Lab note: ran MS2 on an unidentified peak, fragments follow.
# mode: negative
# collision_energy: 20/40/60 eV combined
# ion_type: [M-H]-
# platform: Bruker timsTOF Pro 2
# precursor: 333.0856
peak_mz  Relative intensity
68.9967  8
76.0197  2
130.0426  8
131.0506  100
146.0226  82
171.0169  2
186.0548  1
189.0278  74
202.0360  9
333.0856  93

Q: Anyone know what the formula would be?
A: C17H13F3N2O2
Q: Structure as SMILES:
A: O=C(NCCc1cc2ccccc2o1)c1ccc(C(F)(F)F)nc1
